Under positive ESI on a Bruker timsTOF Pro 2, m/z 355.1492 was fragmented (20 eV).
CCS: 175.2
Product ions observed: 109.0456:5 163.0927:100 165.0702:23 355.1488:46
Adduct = [M+H]+
Precursor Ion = C17H24FN2O3S+
Diagnostic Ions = 109.0456 = fluorobenzyl
Formula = C17H23FN2O3S
Smiles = C1CN(C(=O)C2(c3ccccc3F)CCCC2)CC1NS(C)(=O)=O
Name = N-{1-[1-(2-fluorophenyl)cyclopentanecarbonyl]pyrrolidin-3-yl}methanesulfonamide
